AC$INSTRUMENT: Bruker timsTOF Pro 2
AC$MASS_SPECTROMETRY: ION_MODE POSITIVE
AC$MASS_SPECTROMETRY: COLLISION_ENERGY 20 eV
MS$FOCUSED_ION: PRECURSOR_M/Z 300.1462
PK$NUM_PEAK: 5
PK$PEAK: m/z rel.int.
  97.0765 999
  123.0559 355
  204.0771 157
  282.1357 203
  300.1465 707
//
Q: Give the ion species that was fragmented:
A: [M+H]+
Q: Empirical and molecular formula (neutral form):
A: C15H17N5O2
Q: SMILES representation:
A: Cc1nn(C)cc1C(=O)Nc1cccc(N2CCNC2=O)c1
Q: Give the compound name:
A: 1,3-dimethyl-N-[3-(2-oxoimidazolidin-1-yl)phenyl]-1H-pyrazole-4-carboxamide
